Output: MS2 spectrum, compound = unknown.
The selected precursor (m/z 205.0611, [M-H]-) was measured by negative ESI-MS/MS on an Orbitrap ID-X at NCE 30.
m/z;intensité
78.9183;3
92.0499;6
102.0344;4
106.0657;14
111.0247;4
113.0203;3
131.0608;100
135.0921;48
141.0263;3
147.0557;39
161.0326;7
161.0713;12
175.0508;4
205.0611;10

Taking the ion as [M-H]-, the neutral mass is 205.0611 + 1.0073 = 206.0684 Da.
Filtering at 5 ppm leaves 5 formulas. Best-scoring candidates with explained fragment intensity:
C8H12F2N2S -2.7 ppm, 30%
C10H10N2O3 -3.7 ppm, 73%
C10H13ClF2 +4.8 ppm, 1%
m/z 147.0557 fits C8H7N2O- from C10H10N2O3 but has no sub-formula in C8H12F2N2S.
On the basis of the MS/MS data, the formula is C10H10N2O3 (-3.7 ppm; 7 rings and double bonds).
Top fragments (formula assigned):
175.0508 C9H7N2O2-, loss of formaldehyde (CH2O)
161.0713 C9H9N2O-, loss of carbon dioxide (CO2)
147.0557 C8H7N2O-, loss of C2H2O2
131.0608 C8H7N2-, loss of C2H2O3
Product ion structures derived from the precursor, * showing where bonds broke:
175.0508 *C(=O)Cn1c(=O)n(*)c2ccccc21
161.0713 *Cn1c(=O)n(C)c2ccccc21
147.0557 *n1c(=O)n(C)c2ccccc21
We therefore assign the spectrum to Cn1c(=O)n(CC(=O)O)c2ccccc21, a compound of formula C10H10N2O3.
